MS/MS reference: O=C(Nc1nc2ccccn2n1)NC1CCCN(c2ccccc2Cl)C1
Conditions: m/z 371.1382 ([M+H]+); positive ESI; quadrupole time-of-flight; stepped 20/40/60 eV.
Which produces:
{"x": [161.0464, 194.0741, 211.1006, 371.1386, 138.0115, 166.0429, 135.0676, 140.0269],
 "rel_int": [100, 43, 31, 14, 5, 4, 3, 2],
 "ann": ["C7H5N4O+", "C11H13ClN+", "C11H16ClN2+", "C18H20ClN6O+", "C7H5ClN+", "C9H9ClN+", "", "C7H7ClN+"]}
Ion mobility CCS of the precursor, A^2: 187.2
